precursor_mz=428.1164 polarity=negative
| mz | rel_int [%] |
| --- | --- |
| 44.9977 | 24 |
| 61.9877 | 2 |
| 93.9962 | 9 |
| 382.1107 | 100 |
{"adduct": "[M+HCOO]-", "neutral_mass": "383.1183", "formula": "C16H22ClN5O2S", "fragments": "382.1107 C16H21ClN5O2S-; 93.9962 CH4NO2S-", "smiles": "CNS(=O)(=O)C1CCN(Cc2nnc(-c3ccc(Cl)cc3)n2C)CC1", "instrument": "Orbitrap ID-X", "collision_energy": "NCE 20%"}
